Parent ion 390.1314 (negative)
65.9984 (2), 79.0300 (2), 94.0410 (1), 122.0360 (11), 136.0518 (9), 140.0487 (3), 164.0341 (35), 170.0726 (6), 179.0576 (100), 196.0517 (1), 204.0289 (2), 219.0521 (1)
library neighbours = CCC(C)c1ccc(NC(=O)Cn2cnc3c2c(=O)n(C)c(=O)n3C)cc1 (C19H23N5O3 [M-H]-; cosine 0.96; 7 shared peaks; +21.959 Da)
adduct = [M-H]-
formula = C19H17N7O3
fragments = 179.0576 C7H7N4O2-; 170.0726 C10H8N3-; 164.0341 C6H4N4O2-; 136.0518 C6H6N3O-; 122.0360 C5H4N3O-
smiles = Cn1c(=O)c2c(ncn2CC(=O)Nc2ccc(-c3ccccc3)nn2)n(C)c1=O
instrument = Orbitrap ID-X
collision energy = 60% (normalized)
